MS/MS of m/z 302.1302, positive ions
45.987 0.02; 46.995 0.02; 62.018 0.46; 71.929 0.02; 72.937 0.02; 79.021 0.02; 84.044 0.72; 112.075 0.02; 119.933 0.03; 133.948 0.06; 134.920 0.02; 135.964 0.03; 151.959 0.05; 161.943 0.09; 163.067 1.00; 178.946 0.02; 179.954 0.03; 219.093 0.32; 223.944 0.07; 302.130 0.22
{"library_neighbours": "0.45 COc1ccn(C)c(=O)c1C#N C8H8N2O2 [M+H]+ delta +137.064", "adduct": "[M+H]+", "neutral_mass": "301.1227", "formula": "C16H16FN3O2", "rdbe": "10", "smiles": "c12cccc(F)c1ncc(NC(=O)C(C)C1CCC(=O)N1)c2", "instrument": "Orbitrap ID-X", "collision_energy": "30% (normalized)"}
